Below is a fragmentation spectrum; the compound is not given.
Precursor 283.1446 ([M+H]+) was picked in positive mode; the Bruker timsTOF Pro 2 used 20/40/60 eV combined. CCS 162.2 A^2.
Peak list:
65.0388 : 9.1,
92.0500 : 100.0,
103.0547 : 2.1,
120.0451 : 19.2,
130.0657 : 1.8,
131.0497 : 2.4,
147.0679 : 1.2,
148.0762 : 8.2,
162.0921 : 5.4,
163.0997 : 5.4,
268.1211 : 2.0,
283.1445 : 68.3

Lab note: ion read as [M+H]+, so M = 283.1446 - 1.0073 = 282.1373 Da.
Mass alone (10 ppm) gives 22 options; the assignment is C17H18N2O2, error +1.8 ppm, RDBE 10.
Top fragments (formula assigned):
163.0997 C10H13NO+, loss of C7H6NO
162.0921 C10H12NO+, loss of C7H7NO
148.0762 C9H10NO+, loss of C8H9NO
120.0451 C7H6NO+, loss of C10H13NO
92.0500 C6H6N+, loss of C11H13NO2
65.0388 C5H5+, loss of C12H14N2O2
The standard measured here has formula C17H18N2O2 and structure COc1cccc2c1N(C(=O)c1cccc(C)n1)CCC2.
